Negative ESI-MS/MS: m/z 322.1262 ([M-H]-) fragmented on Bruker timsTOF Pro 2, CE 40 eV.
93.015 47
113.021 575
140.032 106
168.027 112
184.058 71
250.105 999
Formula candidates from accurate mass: C17H19F2NO3 (+0.5 ppm), C12H23ClFN5S (-3.7 ppm), C17H22FNO2S (-6.3 ppm); 38 CHNOPSFCl formulas within 10 ppm. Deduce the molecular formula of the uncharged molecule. C17H19F2NO3. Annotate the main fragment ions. 250.105 C14H14F2NO-; 184.058 C9H8F2NO-; 168.027 C8H4F2NO-; 140.032 C7H4F2N-; 113.021 C6H3F2-. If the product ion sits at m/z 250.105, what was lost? C3H4O2. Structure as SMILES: O=C(O)CCN(Cc1ccc(F)c(F)c1)C(=O)C1C2CCCC21.
